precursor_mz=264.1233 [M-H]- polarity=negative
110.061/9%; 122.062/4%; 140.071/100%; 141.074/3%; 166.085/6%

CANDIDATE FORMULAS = C8H20N5O3P (+0.8 ppm), C14H19NO4 (-3.1 ppm), C10H15N7O2 (+7.0 ppm); 13 CHNOPSFCl formulas within 10 ppm
FORMULA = C14H19NO4
SMILES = O=C(O)C1CC2CCC1N2C(=O)C1CC2CCC1O2
INSTRUMENT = Bruker timsTOF Pro 2
COLLISION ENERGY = 60 eV
CCS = 172.7
